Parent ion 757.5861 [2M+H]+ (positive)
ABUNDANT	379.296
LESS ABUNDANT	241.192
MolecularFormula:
C22H38N2O3
Identify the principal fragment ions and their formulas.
379.296 C22H39N2O3+; 241.192 C13H25N2O2+
Assigned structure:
CCC1CCC(C(=O)NCC2CCC(CNC(=O)C3CCCO3)CC2)CC1
Instrument:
Bruker timsTOF Pro 2
Energy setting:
40 eV
Collision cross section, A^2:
287.8
